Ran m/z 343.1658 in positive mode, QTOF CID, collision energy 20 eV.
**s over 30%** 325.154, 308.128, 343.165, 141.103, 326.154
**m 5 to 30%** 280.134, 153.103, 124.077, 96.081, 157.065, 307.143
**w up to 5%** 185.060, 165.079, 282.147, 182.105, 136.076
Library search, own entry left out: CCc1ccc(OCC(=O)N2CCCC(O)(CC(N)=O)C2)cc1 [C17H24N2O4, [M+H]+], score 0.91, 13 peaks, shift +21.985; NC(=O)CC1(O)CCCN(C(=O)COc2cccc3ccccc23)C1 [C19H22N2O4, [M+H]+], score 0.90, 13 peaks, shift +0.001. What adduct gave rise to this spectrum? [M+H]+. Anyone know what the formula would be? C19H22N2O4. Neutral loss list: H2O (water) to 325.154. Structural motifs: amide; alcohol; benzene ring; piperidine. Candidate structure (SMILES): NC(=O)CC1(O)CCCN(C(=O)COc2ccc3ccccc3c2)C1. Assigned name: 2-{3-hydroxy-1-[2-(naphthalen-2-yloxy)acetyl]piperidin-3-yl}acetamide.
